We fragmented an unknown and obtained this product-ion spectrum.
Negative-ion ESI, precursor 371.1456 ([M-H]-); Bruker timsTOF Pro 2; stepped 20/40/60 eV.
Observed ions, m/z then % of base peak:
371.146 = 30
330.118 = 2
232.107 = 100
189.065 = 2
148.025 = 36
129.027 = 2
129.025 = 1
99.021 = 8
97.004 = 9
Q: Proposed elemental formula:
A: C15H19F3N6O2
Q: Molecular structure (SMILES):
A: C1(CN(C)C(=O)NCc2nc(C)no2)CCc2nc(C(F)(F)F)cn2C1
